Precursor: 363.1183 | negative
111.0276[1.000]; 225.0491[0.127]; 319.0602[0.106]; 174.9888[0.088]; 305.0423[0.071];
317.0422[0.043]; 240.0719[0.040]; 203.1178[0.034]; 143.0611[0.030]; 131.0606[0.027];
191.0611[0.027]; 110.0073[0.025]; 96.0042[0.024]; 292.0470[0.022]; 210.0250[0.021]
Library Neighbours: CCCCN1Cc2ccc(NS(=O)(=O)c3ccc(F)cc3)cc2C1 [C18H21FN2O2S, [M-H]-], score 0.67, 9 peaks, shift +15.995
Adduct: [M-H]-
Neutral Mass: 364.1279
Formula: C18H24N2O2S2
Precursor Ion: C18H23N2O2S2-
Fragments: 319.0602 C15H15N2O2S2-; 305.0423 C14H13N2O2S2-; 174.9888 C6H7O2S2-; 143.0611 C9H7N2-; 111.0276 C6H7S-
Smiles: CCCCN1Cc2cccc(NS(=O)(=O)c3ccc(CC)s3)c2C1
Instrument: Bruker timsTOF Pro 2
Collision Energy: 60 eV
Ccs: 193.0
